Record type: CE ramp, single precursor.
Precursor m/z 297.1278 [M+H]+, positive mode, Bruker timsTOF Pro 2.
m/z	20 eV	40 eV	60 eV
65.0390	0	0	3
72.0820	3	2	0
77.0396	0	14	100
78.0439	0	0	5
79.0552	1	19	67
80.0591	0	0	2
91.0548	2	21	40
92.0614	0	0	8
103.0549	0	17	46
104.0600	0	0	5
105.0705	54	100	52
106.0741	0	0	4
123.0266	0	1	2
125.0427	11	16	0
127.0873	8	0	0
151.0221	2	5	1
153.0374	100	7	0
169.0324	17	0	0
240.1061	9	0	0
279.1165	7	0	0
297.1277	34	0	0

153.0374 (C8H9OS+) is most intense at low collision energy but is overtaken by 77.0396 (C6H5+) at high collision energy.
{"formula": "C14H20N2O3S", "smiles": "Cc1ccc(C)c(S(=O)(=O)NC2C(=O)NCC2(C)C)c1"}
